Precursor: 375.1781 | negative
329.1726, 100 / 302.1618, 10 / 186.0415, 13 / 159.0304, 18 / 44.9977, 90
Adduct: [M+HCOO]-
Formula: C16H22N6O2
Fragments: 329.1726 C16H21N6O2-, 302.1618 C15H20N5O2-, 186.0415 C8H4N5O-
Rdbe: 9
Smiles: COCC1(C)CCN(C(=O)Nc2cnn(-c3ncccn3)c2)CC1
Instrument: Orbitrap ID-X
Collision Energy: merged NCE 20/30/60
